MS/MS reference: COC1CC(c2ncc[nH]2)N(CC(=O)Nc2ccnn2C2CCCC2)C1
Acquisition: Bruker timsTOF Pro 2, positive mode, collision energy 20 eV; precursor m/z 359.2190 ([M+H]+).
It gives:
|Mass|INTENSITY [%]|label|
|:---|:---|:---|
|152.119|9|C8H14N3+|
|180.114|4|C9H14N3O+|
|191.093|9|C9H11N4O+|
|223.120|4|C10H15N4O2+|
|259.156|10|C14H19N4O+|
|291.182|100|C15H23N4O2+|
|359.220|64|C18H27N6O2+|
CCS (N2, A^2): 189.4
